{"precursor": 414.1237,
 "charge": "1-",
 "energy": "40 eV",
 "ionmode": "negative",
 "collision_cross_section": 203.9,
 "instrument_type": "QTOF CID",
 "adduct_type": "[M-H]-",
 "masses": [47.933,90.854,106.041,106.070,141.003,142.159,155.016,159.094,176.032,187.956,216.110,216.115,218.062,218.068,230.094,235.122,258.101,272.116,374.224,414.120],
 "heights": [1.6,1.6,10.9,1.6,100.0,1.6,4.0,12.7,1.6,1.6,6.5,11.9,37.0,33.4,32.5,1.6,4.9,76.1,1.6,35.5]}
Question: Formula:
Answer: C19H21N5O4S
Question: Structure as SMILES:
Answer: CCC(CS(=O)(=O)c1ccccc1)NC(=O)c1cnn(-c2ccc(=O)[nH]n2)c1C
